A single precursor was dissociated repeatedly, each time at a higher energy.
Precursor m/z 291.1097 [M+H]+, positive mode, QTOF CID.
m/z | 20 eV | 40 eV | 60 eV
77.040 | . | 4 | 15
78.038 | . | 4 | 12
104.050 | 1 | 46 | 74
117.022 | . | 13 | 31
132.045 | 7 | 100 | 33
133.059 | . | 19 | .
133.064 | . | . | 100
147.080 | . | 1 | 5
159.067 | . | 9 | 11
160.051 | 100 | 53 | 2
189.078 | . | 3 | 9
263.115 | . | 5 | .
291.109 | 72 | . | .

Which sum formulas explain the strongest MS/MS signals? 160.051 C8H6N3O+; 159.067 C8H7N4+; 77.040 C6H5+. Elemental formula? C13H14N4O4. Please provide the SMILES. O=C(c1ccc2c(c1)nnn2C)N1CCOC(C(=O)O)C1.
